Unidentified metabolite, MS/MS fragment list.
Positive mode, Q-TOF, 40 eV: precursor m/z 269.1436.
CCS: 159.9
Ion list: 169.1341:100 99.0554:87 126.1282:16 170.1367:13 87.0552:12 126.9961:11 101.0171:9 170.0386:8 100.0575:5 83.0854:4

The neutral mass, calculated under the [M+H]+ assumption, is 269.1436 - 1.0073 = 268.1363 Da.
The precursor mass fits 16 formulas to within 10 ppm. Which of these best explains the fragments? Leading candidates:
C12H20N4OS +2.0 ppm, 93%
C9H21FN4O2S -2.2 ppm, 86%
C10H22FN2O3P +4.2 ppm, 90%
Looks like C12H20N4OS is the answer: fragments fit, +2.0 ppm, RDBE 5.
Formulas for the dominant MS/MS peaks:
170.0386 C6H8N3OS+, loss of C6H13N
169.1341 C9H17N2O+, loss of C3H4N2S
126.9961 C4H3N2OS+, loss of C8H18N2
126.1282 C8H16N+, loss of C4H5N3OS
101.0171 C3H5N2S+, loss of C9H16N2O
99.0554 C4H7N2O+, loss of C8H14N2S
87.0552 C3H7N2O+, loss of C9H14N2S
83.0854 C6H11+, loss of C6H10N4OS
Annotation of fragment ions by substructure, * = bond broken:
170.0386 *CCNC(=O)Nc1nccs1
169.1341 *C(=O)NCCN1CCCCC1C
126.9961 *C(=O)Nc1nccs1
126.1282 *CCN1CCCCC1C
Candidate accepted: CC1CCCCN1CCNC(=O)Nc1nccs1, C12H20N4OS.
